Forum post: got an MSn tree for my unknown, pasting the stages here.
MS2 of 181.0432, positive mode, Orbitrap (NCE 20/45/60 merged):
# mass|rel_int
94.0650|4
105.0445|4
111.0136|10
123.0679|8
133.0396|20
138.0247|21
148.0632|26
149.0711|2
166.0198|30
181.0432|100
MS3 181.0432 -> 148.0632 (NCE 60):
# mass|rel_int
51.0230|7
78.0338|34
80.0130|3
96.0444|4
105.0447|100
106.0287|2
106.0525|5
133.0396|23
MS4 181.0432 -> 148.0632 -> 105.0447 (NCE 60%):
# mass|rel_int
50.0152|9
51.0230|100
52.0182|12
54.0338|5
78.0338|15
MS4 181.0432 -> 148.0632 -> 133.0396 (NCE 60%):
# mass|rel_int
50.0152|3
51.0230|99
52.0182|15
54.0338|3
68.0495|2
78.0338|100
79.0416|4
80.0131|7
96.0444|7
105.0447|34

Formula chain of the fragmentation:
C8H9N2OS+ -(HS)-> C8H8N2O+ -(C2H3O)-> C6H5N2+
C8H9N2OS+ -(HS)-> C8H8N2O+ -(CH3)-> C7H5N2O+
What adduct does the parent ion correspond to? [M+H]+
Formula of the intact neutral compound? C8H8N2OS
Deduced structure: COc1ccc2[nH]c(=S)[nH]c2c1
